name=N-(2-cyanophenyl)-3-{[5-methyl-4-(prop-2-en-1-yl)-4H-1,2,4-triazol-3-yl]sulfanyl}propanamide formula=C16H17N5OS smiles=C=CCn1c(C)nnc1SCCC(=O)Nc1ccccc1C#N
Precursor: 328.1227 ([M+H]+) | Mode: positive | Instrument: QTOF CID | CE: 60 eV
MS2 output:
strong (over 30%): 156.0596	115.0202. medium (5 to 30%): 173.0713	155.0608	130.0295	129.0451	128.0279	120.0447	119.0606	116.0278	102.0342	99.0013	92.0496. weak (up to 5%): 145.0408	130.0656	128.0496.
Collision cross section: 168.9
